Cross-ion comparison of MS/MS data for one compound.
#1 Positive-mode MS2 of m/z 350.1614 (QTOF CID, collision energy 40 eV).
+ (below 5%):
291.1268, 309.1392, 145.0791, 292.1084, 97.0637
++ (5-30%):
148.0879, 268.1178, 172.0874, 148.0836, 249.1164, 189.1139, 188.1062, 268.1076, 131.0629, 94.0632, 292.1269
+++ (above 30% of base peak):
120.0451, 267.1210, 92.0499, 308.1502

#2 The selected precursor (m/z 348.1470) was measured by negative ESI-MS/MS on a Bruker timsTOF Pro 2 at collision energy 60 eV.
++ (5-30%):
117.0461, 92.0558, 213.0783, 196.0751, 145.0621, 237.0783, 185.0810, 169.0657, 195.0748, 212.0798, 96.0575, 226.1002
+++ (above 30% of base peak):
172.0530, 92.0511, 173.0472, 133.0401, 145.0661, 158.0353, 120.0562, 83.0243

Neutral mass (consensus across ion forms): 349.1541 from 350.1614 as [M+H]+, 349.1543 from 348.1470 as [M-H]-
Which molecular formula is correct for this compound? C19H19N5O2. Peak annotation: from the [M+H]+ precursor, 308.1502 C17H18N5O+, 189.1139 C10H13N4+, 172.0874 C10H10N3+, 120.0451 C7H6NO+, 92.0499 C6H6N+. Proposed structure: CC(=O)Nc1cc(C)nn1-c1ccc(NC(=O)c2cccnc2C)cc1.
